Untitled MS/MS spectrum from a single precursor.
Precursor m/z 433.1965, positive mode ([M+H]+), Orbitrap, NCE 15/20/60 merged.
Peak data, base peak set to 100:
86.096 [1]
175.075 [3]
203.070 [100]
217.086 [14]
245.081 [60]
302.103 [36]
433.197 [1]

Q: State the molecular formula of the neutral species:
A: C22H28N2O7
Q: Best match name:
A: EiM07-28458
Q: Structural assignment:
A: O=C(CCc1c(C)c2ccc(O)c(C)c2oc1=O)NCC(=O)NC(CC(C)C)C(=O)O
